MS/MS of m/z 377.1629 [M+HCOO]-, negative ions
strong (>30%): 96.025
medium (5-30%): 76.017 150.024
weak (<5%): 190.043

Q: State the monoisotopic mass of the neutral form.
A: 332.1649
Q: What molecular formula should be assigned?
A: C17H21FN4O2
Q: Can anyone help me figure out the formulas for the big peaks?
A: 150.024 C7H3FN2O-, 96.025 C5H3FN-, 76.017 C5H2N-
Q: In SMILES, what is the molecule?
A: CC(NC(=O)c1cn(C)nc1C1CCOCC1)c1cncc(F)c1
Q: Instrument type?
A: Bruker timsTOF Pro 2
Q: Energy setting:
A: 60 eV
Q: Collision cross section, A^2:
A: 276.5
